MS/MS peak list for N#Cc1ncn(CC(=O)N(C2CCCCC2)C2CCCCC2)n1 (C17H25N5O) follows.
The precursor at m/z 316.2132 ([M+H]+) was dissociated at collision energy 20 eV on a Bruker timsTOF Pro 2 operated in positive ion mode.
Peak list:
(316.2137, 1.000)
(234.1360, 0.769)
(152.0575, 0.506)
(180.1755, 0.387)
(140.1076, 0.308)
(222.1866, 0.289)
(98.0975, 0.165)
(83.0866, 0.069)
(194.1909, 0.061)
(142.1232, 0.052)
